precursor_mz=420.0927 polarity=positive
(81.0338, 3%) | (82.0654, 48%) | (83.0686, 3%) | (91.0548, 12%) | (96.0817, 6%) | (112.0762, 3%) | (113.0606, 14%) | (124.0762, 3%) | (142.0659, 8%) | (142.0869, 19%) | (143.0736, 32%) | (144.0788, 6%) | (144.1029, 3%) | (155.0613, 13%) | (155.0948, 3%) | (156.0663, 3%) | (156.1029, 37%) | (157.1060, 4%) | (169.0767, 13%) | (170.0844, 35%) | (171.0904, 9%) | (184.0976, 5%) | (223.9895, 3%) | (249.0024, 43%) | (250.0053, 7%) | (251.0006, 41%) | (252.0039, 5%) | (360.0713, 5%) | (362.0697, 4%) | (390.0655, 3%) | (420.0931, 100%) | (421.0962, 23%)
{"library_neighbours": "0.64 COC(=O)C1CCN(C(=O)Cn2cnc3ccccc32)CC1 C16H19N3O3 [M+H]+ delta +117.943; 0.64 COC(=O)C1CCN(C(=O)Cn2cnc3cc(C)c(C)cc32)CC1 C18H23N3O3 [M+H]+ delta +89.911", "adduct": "[M+H]+", "neutral_mass": "419.0845", "formula": "C19H22BrN3O3", "smiles": "COC(=O)C1CCN(C(=O)Cn2cc(Br)c(-c3ccc(C)cc3)n2)CC1", "name": "methyl 1-{2-[4-bromo-3-(4-methylphenyl)-1H-pyrazol-1-yl]acetyl}piperidine-4-carboxylate", "instrument": "Bruker timsTOF Pro 2", "collision_energy": "stepped 20/40/60 eV", "ccs": "193.4"}
